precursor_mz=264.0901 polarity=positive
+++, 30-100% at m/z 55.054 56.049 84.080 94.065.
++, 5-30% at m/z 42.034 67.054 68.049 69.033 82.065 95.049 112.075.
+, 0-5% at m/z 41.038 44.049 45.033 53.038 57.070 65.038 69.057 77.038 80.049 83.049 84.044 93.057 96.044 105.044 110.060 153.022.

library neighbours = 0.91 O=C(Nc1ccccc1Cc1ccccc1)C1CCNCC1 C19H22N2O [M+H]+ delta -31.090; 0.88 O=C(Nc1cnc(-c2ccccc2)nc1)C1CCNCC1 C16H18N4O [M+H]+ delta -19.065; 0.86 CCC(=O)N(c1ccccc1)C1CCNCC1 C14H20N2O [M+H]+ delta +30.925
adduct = [M+H]+
candidate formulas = C6H13F4N5S (+0.2 ppm), C8H11F2N5O3 (-0.7 ppm), C13H14ClN3O (+1.1 ppm), C10H15ClFN3O2 (-3.3 ppm), C11H13N5OS (-4.8 ppm); 11 CHNOPSFCl formulas within 5 ppm
formula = C13H14ClN3O
precursor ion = C13H15ClN3O+
smiles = Clc1ccc(-c2noc(C3CCNCC3)n2)cc1
instrument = Orbitrap ID-X
collision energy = NCE 60%
